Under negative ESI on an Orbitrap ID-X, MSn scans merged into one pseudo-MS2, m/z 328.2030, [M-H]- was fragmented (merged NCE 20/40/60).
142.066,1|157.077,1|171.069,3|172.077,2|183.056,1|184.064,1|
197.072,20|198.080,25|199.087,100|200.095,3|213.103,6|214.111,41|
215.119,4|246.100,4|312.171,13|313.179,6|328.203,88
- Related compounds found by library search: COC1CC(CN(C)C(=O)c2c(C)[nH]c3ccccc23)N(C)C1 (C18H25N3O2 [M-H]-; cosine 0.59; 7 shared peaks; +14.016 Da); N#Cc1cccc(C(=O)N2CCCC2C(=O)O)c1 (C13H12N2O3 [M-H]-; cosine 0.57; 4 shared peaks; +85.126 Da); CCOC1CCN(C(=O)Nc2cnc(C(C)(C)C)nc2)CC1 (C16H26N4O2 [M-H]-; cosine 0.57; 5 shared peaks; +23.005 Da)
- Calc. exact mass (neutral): 329.2103
- What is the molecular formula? C19H27N3O2
- Formula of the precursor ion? C19H26N3O2-
- Total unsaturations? 8
- What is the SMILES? Cc1[nH]c2ccc(N(C)C)cc2c(=O)c1CN1CC(C)OC(C)C1
- Molecule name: 6-(dimethylamino)-3-[(2,6-dimethyl-4-morpholinyl)methyl]-2-methyl-4-quinolinol
